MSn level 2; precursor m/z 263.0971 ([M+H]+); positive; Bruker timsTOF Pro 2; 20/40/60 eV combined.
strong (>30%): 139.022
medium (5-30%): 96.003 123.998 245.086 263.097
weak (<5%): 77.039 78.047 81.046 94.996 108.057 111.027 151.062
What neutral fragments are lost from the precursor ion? H2O (water) to 245.086. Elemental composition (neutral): C12H14N4OS. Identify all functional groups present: amide, aniline nitrogen, thiophene, pyrimidine. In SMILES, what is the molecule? CCc1ccc(C(=O)NCc2nccc(N)n2)s1.
